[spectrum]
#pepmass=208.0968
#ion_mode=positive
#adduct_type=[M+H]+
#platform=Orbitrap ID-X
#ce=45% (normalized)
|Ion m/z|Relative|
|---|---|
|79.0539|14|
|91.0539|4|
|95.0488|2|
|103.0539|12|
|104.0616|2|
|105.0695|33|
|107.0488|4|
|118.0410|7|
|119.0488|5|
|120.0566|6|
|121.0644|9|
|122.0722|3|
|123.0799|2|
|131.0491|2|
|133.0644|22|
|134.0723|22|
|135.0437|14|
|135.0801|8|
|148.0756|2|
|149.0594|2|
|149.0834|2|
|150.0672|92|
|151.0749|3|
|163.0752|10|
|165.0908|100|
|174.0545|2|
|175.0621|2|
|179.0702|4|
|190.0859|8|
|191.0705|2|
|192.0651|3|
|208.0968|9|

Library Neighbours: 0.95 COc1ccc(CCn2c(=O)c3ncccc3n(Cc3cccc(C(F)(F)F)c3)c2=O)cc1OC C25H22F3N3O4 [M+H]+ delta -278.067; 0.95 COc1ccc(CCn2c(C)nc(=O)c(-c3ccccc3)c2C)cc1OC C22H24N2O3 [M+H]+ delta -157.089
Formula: C11H13NO3
Class: Isoquinolines and derivatives
Np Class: Alkaloids / Pseudoalkaloids
Name: Corydaldine
Smiles: COc1cc2c(cc1OC)C(=O)NCC2
Reported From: Aristolochia littoralis, Aristolochia elegans
